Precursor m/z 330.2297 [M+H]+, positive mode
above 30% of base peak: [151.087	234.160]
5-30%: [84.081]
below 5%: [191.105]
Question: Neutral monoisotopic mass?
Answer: 329.2216
Question: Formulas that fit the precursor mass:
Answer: C16H32N3O2P (-2.4 ppm), C18H27N5O (+2.6 ppm), C12H29F2N5O3 (-4.3 ppm); 10 CHNOPSFCl formulas within 10 ppm
Question: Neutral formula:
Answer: C18H27N5O
Question: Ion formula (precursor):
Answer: C18H28N5O+
Question: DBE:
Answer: 8
Question: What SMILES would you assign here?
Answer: Cc1cc(C)n(CC2CCCN2C(=O)c2cc(CC(C)C)n[nH]2)n1
Question: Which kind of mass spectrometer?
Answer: Bruker timsTOF Pro 2
Question: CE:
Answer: 40 eV
Question: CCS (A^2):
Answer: 186.7
